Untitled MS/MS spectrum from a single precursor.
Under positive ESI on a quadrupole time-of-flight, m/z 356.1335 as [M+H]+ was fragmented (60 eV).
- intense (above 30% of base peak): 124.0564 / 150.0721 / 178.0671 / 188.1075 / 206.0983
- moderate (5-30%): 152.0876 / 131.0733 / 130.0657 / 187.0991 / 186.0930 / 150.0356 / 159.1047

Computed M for [M+H]+: 356.1335 - 1.0073 = 355.1262
formula_candidates=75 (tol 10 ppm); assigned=C17H22FNO4S; error=+2.4 ppm; rdbe=7
Assigned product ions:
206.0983 C12H13FNO+, loss of C5H10O3S
188.1075 C12H14NO+, loss of C5H9FO3S
178.0671 C10H9FNO+, loss of C7H14O3S
150.0721 C9H9FN+, loss of C8H14O4S
124.0564 C7H7FN+, loss of C10H16O4S
For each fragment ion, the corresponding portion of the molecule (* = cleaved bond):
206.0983 *C(C)C(=O)N1CCCc2cccc(F)c21
188.1075 *c1cccc2c1N(C(=O)C(*)C)CCC2
178.0671 *C(=O)N1CCCc2cccc(F)c21
150.0721 *N1CCCc2cccc(F)c21
Answer: C17H22FNO4S, CC(C(=O)N1CCCc2cccc(F)c21)S(=O)(=O)C1CCOCC1
